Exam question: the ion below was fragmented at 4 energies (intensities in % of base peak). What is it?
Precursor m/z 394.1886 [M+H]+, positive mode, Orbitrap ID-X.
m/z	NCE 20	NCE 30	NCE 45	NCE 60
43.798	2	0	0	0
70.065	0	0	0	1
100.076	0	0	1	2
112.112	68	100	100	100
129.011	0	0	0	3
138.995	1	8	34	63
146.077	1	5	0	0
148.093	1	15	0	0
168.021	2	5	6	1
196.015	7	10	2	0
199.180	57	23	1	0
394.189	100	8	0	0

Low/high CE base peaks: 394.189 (C20H29ClN3O3+) / 112.112 (C7H14N+).
1. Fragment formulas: 199.180 C11H23N2O+, 138.995 C7H4ClO+, 112.112 C7H14N+
2. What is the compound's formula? C20H28ClN3O3
3. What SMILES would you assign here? O=C(NCC(=O)N1CCC(CCN2CCOCC2)CC1)c1cccc(Cl)c1
